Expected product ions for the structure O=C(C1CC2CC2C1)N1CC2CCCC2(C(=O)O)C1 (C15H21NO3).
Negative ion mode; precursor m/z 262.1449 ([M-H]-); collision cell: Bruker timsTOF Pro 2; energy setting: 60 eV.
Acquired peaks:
**tall [30-100%]** 124.078 [C7H10NO-] 154.086
**medium [5-30%]** 77.040 [C6H5-]
**short [0-5%]** 189.129 [C13H17O-]
CCS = 169.1
